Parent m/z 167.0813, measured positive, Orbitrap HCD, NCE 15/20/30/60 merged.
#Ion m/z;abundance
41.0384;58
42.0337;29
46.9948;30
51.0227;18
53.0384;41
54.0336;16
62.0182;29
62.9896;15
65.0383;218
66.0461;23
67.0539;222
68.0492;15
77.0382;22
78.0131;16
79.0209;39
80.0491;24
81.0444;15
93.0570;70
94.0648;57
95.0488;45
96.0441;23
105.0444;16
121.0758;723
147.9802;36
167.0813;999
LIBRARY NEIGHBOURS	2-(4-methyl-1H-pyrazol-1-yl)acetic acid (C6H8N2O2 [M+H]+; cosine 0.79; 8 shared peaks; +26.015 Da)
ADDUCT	[M+H]+
NEUTRAL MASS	166.0742
CANDIDATE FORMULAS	C8H10N2O2 (-1.2 ppm)
FORMULA	C8H10N2O2
NAME	2-(4-Cyclopropyl-1H-pyrazol-1-yl)acetic acid
SMILES	O=C(O)Cn1cc(C2CC2)cn1
